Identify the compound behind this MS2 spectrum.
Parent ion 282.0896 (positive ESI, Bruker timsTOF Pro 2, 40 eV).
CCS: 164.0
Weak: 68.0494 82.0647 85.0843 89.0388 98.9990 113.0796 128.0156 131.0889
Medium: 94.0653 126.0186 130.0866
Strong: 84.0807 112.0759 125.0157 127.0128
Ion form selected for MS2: [M+H]+. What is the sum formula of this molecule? C14H16ClNO3. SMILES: O=C(O)C1CCN(C(=O)Cc2cccc(Cl)c2)CC1.
